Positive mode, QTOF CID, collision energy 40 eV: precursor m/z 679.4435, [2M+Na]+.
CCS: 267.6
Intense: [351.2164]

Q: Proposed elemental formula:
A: C19H28N4O
Q: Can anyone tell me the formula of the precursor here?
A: C38H56N8NaO2+
Q: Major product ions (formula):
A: 351.2164 C19H28N4NaO+
